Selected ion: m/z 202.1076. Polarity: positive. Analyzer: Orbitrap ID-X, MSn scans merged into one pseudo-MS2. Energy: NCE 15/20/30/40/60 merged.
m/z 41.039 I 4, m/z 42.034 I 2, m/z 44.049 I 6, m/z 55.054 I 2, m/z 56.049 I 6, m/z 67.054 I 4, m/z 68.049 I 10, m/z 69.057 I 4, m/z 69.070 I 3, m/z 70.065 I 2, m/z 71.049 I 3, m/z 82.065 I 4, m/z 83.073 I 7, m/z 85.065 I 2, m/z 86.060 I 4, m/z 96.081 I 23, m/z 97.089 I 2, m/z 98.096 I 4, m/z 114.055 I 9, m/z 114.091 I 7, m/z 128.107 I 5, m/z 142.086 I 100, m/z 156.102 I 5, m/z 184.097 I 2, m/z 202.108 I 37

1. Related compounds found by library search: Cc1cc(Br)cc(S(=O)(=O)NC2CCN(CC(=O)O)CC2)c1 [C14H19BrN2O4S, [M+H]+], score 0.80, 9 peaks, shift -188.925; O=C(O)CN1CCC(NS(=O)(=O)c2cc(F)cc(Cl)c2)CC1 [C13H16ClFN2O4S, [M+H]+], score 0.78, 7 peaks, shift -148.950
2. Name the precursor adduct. [M+H]+
3. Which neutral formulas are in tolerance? C9H15NO4 (+1.1 ppm)
4. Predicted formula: C9H15NO4
5. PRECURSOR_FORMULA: C9H16NO4+
6. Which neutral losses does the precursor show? C2H4O2 (acetic acid) to 142.086
7. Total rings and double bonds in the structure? 3
8. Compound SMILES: COC1CCCCN(CC(=O)O)C1=O
